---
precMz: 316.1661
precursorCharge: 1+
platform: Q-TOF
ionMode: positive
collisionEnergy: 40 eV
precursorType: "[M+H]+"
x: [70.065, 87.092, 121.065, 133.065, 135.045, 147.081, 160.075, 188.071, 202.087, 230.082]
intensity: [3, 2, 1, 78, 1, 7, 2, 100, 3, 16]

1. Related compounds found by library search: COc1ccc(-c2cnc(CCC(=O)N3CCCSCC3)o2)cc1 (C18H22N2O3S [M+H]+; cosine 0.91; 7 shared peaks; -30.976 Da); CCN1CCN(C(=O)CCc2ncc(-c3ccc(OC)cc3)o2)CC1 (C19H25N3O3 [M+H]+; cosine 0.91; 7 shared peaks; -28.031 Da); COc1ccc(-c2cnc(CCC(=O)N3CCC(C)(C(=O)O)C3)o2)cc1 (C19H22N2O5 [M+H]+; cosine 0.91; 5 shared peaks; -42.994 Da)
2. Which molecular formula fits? C17H21N3O3
3. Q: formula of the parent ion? C17H22N3O3+
4. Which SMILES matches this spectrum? COc1ccc(-c2cnc(CCC(=O)N3CCC(N)C3)o2)cc1
